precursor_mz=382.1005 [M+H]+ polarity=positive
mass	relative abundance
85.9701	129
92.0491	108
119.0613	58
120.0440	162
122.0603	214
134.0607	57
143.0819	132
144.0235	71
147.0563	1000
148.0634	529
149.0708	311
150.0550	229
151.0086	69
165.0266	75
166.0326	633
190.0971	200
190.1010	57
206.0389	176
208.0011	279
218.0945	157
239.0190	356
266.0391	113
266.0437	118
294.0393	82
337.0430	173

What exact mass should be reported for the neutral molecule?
381.0929
Which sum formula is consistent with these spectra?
C15H19N5O3S2
Which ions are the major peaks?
337.0430 C13H13N4O3S2+, 266.0437 C11H12N3OS2+, 208.0011 C8H6N3S2+, 206.0389 C9H8N3OS+, 143.0819 C6H11N2O2+, 122.0603 C7H8NO+, 120.0440 C7H6NO+, 92.0491 C6H6N+
Molecular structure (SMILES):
CCNC(=O)NC(=O)C(C)Sc1nnc(Nc2ccccc2OC)s1
MS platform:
Bruker timsTOF Pro 2
Collision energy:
40 eV
CCS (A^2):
192.5
